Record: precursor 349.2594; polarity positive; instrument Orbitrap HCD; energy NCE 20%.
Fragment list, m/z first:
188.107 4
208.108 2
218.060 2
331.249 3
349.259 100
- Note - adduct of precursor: [M+H]+
- Which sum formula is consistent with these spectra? C19H32N4O2
- Product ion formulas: 331.249 C19H31N4O+
- Which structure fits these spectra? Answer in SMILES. Cc1cc(N2CCC(C)(O)CC2)nc(C(C)N2CCC(C)(O)CC2)n1
